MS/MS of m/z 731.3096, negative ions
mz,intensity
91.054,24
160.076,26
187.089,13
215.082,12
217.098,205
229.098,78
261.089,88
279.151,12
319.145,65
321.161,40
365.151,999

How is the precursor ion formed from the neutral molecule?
[2M-H]-
Predicted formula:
C21H22N2O4
What's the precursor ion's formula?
C42H43N4O8-
Please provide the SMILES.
c1cc(C(=O)N(CCc2ccccc2)CC(=O)O)cc2c1N(C(C)=O)CC2
Instrument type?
Bruker timsTOF Pro 2
Collision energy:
40 eV
Collision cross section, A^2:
266.1
